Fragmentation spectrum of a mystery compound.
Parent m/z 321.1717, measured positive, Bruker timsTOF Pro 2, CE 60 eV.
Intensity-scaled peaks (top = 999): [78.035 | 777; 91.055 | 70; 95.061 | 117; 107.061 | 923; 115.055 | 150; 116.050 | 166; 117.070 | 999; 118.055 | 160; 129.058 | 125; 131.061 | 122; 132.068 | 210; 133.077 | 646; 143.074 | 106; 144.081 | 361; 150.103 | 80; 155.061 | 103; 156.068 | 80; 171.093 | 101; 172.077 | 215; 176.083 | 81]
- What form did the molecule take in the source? [M+H]+
- Write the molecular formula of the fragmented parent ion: C19H21N4O+
- Assign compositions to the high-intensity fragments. 133.077 C8H9N2+; 107.061 C6H7N2+; 78.035 C5H4N+
- Anyone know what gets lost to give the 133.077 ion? C11H12N2O
- What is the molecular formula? C19H20N4O
- Rings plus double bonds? 12
- Translate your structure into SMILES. CCc1cccc2[nH]c(C(=O)NC3CN(c4ccccn4)C3)cc12
- Name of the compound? 4-ethyl-N-[1-(pyridin-2-yl)azetidin-3-yl]-1H-indole-2-carboxamide
